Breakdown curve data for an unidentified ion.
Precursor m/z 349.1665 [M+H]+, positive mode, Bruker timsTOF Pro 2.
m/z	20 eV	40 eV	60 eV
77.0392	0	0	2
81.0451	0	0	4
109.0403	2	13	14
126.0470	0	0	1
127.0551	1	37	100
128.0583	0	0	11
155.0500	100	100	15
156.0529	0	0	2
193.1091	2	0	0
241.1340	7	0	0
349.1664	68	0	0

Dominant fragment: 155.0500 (C11H7O+) at low energy, 127.0551 (C10H7+) at high energy.
formula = C20H20N4O2
smiles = Cc1nc(C(=O)N2CCN(C(=O)c3cccc4ccccc34)CC2)c[nH]1
